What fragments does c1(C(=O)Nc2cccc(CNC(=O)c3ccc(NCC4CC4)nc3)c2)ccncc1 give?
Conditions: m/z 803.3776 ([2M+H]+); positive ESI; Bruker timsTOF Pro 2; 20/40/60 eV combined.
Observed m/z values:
121.0403/0.13 = C6H5N2O+
149.1080/0.04 = C9H13N2+
175.0871/0.29 = C10H11N2O+
348.1443/0.04 = C19H18N5O2+
402.1919/1.00 = C23H24N5O2+
Collision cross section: 285.9
